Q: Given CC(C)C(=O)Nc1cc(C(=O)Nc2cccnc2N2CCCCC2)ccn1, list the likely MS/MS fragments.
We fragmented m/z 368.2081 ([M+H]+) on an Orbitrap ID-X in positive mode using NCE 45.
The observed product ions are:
191.0811  100,
176.1179  86,
163.0862  23,
172.0865  20,
121.0391  17,
174.1021  17,
135.0914  16,
204.1126  15
